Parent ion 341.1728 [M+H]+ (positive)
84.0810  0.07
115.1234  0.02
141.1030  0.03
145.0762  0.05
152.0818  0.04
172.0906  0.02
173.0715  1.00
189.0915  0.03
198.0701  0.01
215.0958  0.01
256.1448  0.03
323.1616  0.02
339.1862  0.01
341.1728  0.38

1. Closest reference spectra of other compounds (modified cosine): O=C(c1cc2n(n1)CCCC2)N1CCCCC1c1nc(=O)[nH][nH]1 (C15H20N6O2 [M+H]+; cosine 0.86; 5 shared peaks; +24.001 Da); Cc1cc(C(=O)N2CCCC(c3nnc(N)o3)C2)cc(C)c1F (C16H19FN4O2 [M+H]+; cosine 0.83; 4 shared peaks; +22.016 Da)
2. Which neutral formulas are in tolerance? C17H20N6O2 (+2.2 ppm), C18H29O2PS (+8.6 ppm), C11H25ClN6O4 (+8.7 ppm); 49 CHNOPSFCl formulas within 10 ppm
3. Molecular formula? C17H20N6O2
4. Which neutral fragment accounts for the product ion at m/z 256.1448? C2H3N3O
5. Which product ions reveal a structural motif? 84.0810 = tetrahydropyridinium (piperidine type)
6. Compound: 3-(dimethylamino)-5-[2-(5-oxo-2,5-dihydro-1H-1,2,4-triazol-3-yl)piperidine-1-carbonyl]benzonitrile
7. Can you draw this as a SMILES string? CN(C)c1cc(C#N)cc(C(=O)N2CCCCC2c2nc(=O)[nH][nH]2)c1
8. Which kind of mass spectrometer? Bruker timsTOF Pro 2
9. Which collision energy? 20 eV
10. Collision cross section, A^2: 187.7
